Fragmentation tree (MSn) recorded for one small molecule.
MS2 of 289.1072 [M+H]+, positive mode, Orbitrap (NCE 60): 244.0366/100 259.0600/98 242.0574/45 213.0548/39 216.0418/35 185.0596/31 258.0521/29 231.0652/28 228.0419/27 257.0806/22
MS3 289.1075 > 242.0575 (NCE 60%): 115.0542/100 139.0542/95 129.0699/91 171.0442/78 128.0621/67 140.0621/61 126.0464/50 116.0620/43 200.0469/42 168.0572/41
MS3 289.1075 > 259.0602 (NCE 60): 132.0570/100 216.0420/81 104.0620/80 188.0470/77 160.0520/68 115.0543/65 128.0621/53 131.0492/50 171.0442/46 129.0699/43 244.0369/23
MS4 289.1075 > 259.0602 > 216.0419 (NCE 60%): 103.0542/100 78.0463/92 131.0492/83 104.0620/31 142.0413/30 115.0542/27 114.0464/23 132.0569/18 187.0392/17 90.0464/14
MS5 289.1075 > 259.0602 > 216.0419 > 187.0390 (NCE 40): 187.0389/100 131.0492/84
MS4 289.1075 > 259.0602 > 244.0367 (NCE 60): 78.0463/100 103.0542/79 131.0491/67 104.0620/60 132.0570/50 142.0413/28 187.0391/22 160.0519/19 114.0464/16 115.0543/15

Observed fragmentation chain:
C16H17O5+ -(C2H7O)-> C14H10O4+
C16H17O5+ -(C2H6)-> C14H11O5+ -(C2H3O)-> C12H8O4+ -(CHO)-> C11H7O3+
C16H17O5+ -(C2H6)-> C14H11O5+ -(CH3)-> C13H8O5+
{"formula": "C16H16O5", "np_class": "Shikimates and Phenylpropanoids > Coumarins > Pyranocoumarins", "smiles": "COc1c2c(c(OC)c3oc(=O)ccc13)OC(C)(C)C=C2", "name": "Racemosin"}
